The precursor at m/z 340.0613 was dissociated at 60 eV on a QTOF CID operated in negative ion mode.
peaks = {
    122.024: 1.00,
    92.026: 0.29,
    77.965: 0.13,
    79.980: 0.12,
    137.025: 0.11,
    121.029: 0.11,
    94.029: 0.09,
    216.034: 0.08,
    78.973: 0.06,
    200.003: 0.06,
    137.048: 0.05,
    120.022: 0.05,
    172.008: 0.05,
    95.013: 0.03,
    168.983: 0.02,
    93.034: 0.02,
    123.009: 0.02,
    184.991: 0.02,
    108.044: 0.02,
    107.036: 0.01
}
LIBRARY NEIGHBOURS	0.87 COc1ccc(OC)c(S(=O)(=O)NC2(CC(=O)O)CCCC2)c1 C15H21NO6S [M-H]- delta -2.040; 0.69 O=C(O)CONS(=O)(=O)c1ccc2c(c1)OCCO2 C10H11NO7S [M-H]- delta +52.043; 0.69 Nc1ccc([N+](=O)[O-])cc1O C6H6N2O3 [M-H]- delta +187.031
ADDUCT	[M-H]-
FORMULA	C13H15N3O6S
SMILES	c1(S(=O)(=O)Nc2cc(C(=O)O)n(C)n2)cc(OC)ccc1OC
